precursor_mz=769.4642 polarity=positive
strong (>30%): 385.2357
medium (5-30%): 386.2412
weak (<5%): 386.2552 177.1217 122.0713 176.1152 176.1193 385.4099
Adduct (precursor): [2M+H]+. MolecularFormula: C20H28N6O2. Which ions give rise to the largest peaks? 385.2357 C20H29N6O2+. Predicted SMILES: Cc1ccnc(N2CCC(N3C(=O)NC4CN(C(=O)C5CC5)CCC43)CC2)n1. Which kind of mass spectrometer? Bruker timsTOF Pro 2. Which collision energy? stepped 20/40/60 eV. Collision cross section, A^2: 283.2.
